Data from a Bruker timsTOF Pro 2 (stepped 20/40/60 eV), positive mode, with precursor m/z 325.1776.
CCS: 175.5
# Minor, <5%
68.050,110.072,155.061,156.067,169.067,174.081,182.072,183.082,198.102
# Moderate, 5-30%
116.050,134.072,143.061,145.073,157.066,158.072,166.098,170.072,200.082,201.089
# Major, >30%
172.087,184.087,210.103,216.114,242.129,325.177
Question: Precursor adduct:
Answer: [M+H]+
Question: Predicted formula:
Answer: C17H20N6O
Question: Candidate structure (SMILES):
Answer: COC1CC(c2nncn2C)N(c2ncnc3cccc(C)c23)C1
